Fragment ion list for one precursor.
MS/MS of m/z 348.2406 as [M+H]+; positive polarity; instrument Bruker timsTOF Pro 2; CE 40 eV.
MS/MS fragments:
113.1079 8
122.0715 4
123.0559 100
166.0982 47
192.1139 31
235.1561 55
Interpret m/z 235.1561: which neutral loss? C6H11NO
So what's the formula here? C18H29N5O2
Canonical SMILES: Cc1cc(C(=O)N2CCN(C(C)C(=O)NC3CCCC3)CC2)nn1C
